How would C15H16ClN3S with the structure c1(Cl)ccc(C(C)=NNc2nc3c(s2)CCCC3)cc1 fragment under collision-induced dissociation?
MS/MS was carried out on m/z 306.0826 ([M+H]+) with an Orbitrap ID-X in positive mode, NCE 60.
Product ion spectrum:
mz,intensity
42.034,11
67.054,17
94.065,16
111.026,13
119.060,11
126.037,100
153.048,15
154.042,42
